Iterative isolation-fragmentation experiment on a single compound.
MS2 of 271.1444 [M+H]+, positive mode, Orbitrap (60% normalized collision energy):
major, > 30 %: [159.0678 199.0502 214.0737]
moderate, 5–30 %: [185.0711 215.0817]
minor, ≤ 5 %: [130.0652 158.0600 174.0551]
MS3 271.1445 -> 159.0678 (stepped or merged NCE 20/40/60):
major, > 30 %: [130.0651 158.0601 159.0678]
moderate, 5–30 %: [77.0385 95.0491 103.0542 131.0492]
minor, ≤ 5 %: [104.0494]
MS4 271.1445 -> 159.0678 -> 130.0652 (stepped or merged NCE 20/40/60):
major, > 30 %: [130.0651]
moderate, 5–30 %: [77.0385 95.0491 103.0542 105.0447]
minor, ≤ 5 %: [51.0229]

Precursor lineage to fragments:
C16H19N2O2+ -(C6H10NO)-> C10H9NO+ -(CHO)-> C9H8N+
- So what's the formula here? C16H18N2O2
- Which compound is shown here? Quinolactacin A
- Propose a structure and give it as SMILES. CCC(C)C1NC(=O)c2c1n(C)c1ccccc1c2=O
- Which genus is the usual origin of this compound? Penicillium
